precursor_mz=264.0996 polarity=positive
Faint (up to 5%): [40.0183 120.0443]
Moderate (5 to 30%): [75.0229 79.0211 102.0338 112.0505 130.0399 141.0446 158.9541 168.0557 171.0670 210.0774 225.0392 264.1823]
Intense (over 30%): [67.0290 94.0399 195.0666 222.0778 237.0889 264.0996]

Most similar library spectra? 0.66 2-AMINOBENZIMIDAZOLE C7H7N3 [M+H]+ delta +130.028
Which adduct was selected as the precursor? [M+H-H2O]+
Monoisotopic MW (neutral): 281.1025
Which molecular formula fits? C13H11N7O
Resolved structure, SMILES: Nc1nccnc1C(=O)Nc1ccccc1-c1ncn[nH]1
Instrument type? Orbitrap ID-X, MSn scans merged into one pseudo-MS2
Energy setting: NCE 20/40/45/60 merged
